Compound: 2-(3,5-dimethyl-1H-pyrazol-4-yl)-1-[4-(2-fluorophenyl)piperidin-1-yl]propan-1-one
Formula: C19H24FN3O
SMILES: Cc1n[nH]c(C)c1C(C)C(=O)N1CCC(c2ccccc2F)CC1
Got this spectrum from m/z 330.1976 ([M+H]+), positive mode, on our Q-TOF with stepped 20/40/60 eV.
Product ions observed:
68.0498	3	C4H6N+
82.0651	4	C5H8N+
83.0718	6	C5H9N+
123.0921	94	C7H11N2+
148.1125	2
180.1189	9	C11H15FN+
330.1984	100	C19H25FN3O+
CCS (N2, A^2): 187.4
